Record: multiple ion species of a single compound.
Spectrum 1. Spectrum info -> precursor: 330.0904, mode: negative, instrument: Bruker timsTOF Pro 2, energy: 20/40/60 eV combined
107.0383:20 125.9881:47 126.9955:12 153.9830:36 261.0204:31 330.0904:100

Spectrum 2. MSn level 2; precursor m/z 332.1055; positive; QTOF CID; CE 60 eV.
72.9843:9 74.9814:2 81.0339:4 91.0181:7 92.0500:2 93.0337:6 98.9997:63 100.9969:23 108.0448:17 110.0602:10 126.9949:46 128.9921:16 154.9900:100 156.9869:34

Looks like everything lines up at 331.0977 from 330.0904 as [M-H]-, 331.0982 from 332.1055 as [M+H]+ neutral.
Based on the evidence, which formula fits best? C18H18ClNO3. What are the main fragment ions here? from the [M-H]- precursor, 261.0204 C13H8ClNO3-; 153.9830 C7H3ClO2-; 126.9955 C6H4ClO-; 125.9881 C6H3ClO-; 107.0383 C6H5NO-. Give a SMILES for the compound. O=C(Nc1ccc(OC2CCCC2)cc1)c1ccc(O)c(Cl)c1.
